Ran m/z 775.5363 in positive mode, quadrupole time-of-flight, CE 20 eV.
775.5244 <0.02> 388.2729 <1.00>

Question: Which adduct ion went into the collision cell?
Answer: [2M+H]+
Question: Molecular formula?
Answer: C21H33N5O2
